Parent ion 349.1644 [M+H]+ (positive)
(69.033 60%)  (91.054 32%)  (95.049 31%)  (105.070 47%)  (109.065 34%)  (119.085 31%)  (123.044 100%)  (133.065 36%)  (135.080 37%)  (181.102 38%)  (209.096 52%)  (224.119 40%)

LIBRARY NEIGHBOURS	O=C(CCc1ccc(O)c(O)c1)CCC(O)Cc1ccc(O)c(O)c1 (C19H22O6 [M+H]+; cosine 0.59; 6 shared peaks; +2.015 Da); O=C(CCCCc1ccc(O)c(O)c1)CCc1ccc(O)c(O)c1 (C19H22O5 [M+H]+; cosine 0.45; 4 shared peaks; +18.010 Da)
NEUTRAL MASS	348.1573
FORMULA	C19H24O6
FRAGMENTS	224.119 C16H16O+; 209.096 C15H13O+; 135.080 C9H11O+; 133.065 C9H9O+; 123.044 C7H7O2+; 109.065 C7H9O+; 105.070 C8H9+; 69.033 C4H5O+
CLASS	Steroid lactones
NP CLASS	Terpenoids / Triterpenoids
SMILES	CC1=CC(=O)C(O)C2(C)C1CC(=O)C1(C)C3C(=O)OC(C3C)C(O)C12
NAME	Eurycomalactone
REPORTED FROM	Eurycoma longifolia
INSTRUMENT	Orbitrap ID-X
COLLISION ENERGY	NCE 60%
